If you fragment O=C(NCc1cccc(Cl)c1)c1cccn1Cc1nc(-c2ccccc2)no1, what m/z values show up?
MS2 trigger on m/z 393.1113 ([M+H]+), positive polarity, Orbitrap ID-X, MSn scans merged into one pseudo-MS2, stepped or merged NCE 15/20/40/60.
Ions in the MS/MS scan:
51.023 0.142
53.039 0.163
77.038 0.193
80.049 1.000
95.049 0.134
95.060 0.074
105.045 0.234
125.015 0.288
131.060 0.990
169.076 0.114
224.082 0.363
226.098 0.905
247.063 0.140
252.077 0.580
275.059 0.108
393.111 0.138
